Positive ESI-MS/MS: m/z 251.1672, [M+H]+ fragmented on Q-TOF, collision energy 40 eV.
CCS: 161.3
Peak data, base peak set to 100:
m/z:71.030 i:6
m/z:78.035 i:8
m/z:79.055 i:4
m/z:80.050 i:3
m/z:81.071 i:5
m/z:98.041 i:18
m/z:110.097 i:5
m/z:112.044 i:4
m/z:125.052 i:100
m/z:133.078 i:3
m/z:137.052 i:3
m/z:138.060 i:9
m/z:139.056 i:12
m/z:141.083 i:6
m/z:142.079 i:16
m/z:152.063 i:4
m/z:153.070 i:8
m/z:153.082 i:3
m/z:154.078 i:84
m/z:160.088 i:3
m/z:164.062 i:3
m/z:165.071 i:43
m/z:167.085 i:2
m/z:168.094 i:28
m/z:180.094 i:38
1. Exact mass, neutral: 250.1594
2. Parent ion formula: C13H20FN4+
3. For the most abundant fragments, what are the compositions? 180.094 C9H11FN3+, 154.078 C7H9FN3+, 125.052 C6H6FN2+
4. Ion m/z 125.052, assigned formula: C6H6FN2+
5. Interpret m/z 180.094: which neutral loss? C4H9N
6. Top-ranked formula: C13H19FN4
7. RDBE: 6
8. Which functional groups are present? secondary amine, aniline nitrogen, pyrimidine, aryl fluoride
9. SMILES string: CCc1ncnc(N2CC(NC3CCC3)C2)c1F
